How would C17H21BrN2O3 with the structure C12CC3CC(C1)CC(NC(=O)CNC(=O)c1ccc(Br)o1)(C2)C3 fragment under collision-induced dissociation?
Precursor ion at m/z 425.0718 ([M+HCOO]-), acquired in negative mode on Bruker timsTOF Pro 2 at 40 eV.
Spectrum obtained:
379.0789; 29 / 379.0656; 33 = C17H20BrN2O3- / 234.1262; 61 / 233.1298; 1000 = C13H17N2O2- / 205.1357; 81 = C12H17N2O- / 78.9163; 53
